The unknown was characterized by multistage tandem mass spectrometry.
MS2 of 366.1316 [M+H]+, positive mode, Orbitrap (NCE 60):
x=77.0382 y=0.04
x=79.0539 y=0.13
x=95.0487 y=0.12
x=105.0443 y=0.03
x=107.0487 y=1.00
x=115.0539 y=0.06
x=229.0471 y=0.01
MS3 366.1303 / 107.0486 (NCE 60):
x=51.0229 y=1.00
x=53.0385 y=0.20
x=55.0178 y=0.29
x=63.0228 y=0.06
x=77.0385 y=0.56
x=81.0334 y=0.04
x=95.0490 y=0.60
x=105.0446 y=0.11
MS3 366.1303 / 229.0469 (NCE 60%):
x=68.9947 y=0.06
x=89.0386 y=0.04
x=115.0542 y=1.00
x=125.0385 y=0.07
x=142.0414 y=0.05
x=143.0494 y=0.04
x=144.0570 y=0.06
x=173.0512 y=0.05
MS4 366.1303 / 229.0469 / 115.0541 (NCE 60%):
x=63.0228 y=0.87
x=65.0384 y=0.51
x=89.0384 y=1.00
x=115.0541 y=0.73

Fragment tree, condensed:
C19H19F3NO3+, minus C12H12F3NO2 gives C7H7O+
C19H19F3NO3+, minus C8H11NO gives C11H8F3O2+, minus C2HF3O2 gives C9H7+
Q: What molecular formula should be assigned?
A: C19H18F3NO3
Q: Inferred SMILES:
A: CN(Cc1cccc(O)c1)C(=O)C1CC1c1ccccc1OC(F)(F)F
